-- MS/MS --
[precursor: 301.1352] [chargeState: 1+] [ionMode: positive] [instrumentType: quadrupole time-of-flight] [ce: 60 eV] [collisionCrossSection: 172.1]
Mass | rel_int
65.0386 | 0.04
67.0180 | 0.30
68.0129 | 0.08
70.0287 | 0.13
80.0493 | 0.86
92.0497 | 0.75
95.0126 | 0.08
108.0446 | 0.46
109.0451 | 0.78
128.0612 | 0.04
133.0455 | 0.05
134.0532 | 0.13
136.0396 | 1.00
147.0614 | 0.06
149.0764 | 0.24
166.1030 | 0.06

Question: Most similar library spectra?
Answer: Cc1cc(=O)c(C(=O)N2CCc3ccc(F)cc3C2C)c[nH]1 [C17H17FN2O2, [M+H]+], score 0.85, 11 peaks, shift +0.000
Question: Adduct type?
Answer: [M+H]+
Question: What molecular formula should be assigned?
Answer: C17H17FN2O2
Question: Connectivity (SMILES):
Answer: Cc1cc(=O)c(C(=O)N2Cc3cc(F)ccc3CC2C)c[nH]1
